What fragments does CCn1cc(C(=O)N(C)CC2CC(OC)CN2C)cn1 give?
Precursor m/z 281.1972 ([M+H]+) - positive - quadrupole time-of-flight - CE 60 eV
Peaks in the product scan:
80.050 [4.3%] 81.057 [4.8%] 82.065 [5.3%] 94.065 [5.5%] 95.024 [100.0%] 96.081 [6.2%] 123.056 [18.5%]
CCS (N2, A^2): 165.0
